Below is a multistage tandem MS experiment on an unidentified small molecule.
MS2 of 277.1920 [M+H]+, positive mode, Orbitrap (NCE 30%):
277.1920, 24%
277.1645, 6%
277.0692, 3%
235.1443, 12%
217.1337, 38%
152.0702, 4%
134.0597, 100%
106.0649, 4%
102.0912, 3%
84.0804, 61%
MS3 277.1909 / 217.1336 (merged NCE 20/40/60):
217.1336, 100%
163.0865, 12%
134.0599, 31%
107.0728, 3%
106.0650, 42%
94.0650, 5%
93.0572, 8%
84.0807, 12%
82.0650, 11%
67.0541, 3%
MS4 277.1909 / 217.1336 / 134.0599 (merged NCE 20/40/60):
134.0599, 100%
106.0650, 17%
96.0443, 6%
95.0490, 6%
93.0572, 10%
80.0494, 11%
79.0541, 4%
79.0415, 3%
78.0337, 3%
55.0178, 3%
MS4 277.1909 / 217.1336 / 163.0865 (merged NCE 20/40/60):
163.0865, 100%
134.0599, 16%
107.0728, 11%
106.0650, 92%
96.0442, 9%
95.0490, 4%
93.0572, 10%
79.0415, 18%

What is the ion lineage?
C16H25N2O2+, minus C3H8O gives C13H17N2O+, minus C5H9N gives C8H8NO+
C16H25N2O2+, minus C3H8O gives C13H17N2O+, minus C4H6 gives C9H11N2O+
Formula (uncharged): C16H24N2O2. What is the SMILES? CC(C)OC1CCN(C(=O)CCc2cccnc2)CC1.
